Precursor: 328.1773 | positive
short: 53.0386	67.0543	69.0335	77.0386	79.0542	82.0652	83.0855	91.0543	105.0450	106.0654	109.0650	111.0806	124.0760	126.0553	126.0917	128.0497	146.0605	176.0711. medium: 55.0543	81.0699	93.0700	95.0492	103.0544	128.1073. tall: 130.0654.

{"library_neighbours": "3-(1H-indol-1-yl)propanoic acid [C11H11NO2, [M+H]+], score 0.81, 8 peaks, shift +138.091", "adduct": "[M+H]+", "neutral_mass": "327.1695", "candidate_formulas": "C11H27Cl2N7 (-1.5 ppm), C17H21N5O2 (+1.5 ppm), C16H26ClN3O2 (-4.1 ppm), C12H22ClN9 (+4.1 ppm); 14 CHNOPSFCl formulas within 5 ppm", "formula": "C17H21N5O2", "smiles": "O=C(NCc1cn(-c2ccccc2)nn1)N1CCC2(CCOC2)C1", "instrument": "Orbitrap ID-X", "collision_energy": "60% (normalized)"}
